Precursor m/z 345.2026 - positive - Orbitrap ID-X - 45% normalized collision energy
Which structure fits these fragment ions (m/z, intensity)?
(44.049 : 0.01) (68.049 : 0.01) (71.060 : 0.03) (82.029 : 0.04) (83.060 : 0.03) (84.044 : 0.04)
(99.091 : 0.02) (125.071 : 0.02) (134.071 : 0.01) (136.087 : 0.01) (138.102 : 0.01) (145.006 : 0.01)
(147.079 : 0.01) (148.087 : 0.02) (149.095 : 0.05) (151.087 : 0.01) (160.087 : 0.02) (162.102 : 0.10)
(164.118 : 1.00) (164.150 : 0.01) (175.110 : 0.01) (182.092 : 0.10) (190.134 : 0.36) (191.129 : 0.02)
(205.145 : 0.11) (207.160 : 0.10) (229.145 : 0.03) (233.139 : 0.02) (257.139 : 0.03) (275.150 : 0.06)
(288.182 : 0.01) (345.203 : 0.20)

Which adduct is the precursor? [M+H]+
Elemental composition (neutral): C17H24N6O2
Structural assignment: CCc1c(C)ncnc1N1CCN(c2cc(=O)n(C)c(=O)n2C)CC1
